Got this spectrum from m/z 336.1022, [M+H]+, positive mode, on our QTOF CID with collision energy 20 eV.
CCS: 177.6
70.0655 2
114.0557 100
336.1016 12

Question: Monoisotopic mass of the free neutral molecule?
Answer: 335.0940
Question: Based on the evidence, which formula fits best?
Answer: C15H17N3O4S
Question: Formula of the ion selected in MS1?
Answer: C15H18N3O4S+
Question: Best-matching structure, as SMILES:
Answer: COc1ccccc1Cc1nnc(SCCN2CCOC2=O)o1
